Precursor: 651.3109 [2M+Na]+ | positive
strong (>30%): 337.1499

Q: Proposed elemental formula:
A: C16H21F3N2O
Q: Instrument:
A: Bruker timsTOF Pro 2
Q: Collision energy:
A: stepped 20/40/60 eV
Q: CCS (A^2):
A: 238.7
